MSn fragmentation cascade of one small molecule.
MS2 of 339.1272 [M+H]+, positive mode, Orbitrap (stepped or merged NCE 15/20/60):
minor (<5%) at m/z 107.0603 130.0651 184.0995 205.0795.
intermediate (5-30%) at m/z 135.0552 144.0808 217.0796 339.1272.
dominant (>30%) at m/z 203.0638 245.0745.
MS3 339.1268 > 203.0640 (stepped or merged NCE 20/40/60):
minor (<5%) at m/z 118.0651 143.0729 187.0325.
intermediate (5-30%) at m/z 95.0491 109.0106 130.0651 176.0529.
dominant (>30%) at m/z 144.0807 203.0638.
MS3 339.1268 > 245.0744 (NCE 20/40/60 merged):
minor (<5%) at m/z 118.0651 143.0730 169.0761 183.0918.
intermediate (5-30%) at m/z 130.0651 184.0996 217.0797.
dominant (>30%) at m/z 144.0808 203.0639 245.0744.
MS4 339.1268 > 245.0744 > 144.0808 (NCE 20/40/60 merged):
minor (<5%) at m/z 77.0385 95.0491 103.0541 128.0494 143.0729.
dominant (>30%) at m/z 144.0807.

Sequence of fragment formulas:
C18H19N4OS+ -(C7H8N2O)-> C11H11N2S+
C18H19N4OS+ -(C5H6N2)-> C13H13N2OS+
1. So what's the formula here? C18H18N4OS
2. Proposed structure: Cc1nc(SCC(=O)Nc2ccccn2)n(-c2ccccc2)c1C
